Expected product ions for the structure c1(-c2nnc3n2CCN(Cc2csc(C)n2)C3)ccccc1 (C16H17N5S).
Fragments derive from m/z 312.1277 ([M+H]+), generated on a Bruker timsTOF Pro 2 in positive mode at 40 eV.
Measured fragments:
70.996:251 104.050:120 112.022:999 144.068:54 172.085:238 185.083:162 199.098:374 200.105:530
